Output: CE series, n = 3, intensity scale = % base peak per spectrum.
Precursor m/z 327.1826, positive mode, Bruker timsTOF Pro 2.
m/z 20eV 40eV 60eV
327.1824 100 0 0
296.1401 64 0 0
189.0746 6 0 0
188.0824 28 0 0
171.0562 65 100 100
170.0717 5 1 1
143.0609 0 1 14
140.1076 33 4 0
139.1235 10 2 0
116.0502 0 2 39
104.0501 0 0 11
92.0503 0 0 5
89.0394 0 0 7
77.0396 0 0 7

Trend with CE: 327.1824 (C18H23N4O2+) dominant early, 171.0562 (C10H7N2O+) dominant late.
{"adduct": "[M+H]+", "formula": "C18H22N4O2", "smiles": "CNC(=O)C1CCC(NC(=O)c2cn(-c3ccccc3)cn2)CC1"}
